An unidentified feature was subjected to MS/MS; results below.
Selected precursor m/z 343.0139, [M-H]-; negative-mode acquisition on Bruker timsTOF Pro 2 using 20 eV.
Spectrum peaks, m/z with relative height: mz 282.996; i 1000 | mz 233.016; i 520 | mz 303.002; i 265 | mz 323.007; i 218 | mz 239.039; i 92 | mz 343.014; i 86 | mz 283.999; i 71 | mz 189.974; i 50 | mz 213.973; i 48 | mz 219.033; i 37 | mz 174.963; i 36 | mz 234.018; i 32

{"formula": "C11H12ClF3N2O3S", "smiles": "O=C(CC(F)(F)F)NCCNS(=O)(=O)c1cccc(Cl)c1"}
